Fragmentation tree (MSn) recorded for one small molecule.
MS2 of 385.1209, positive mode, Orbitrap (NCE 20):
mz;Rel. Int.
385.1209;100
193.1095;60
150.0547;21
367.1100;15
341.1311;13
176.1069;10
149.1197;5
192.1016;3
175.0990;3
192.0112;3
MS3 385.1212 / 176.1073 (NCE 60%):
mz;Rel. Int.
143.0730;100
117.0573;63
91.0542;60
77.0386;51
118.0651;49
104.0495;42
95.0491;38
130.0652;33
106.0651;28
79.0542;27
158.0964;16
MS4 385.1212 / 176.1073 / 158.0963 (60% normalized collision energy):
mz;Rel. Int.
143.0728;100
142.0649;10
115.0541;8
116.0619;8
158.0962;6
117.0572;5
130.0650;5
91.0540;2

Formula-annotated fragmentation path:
C20H21N2O4S+, minus C9H7NO3S gives C11H14NO+, minus H2O gives C11H12N+
adduct: [M+H]+
formula: C20H20N2O4S
smiles: CCCCN(c1ccccc1C(=O)O)S(=O)(=O)c1cccc2cccnc12
